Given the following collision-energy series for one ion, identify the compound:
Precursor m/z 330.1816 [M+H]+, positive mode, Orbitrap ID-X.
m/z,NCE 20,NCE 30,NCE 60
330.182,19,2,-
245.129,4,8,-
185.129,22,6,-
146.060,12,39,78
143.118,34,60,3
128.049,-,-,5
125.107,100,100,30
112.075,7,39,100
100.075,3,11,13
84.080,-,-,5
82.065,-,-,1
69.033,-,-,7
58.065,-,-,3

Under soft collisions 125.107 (C7H13N2+) leads; under hard collisions 112.075 (C6H10NO+) leads.
Major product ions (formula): 185.129 C9H17N2O2+; 146.060 C9H8NO+; 143.118 C7H15N2O+; 125.107 C7H13N2+; 112.075 C6H10NO+; 100.075 C5H10NO+
Top-ranked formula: C18H23N3O3
Compound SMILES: O=C1CC(CC(=O)N(C)CCN2CCCC2=O)c2ccccc2N1
Compound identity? N-methyl-2-(2-oxo-1,2,3,4-tetrahydroquinolin-4-yl)-N-[2-(2-oxopyrrolidin-1-yl)ethyl]acetamide
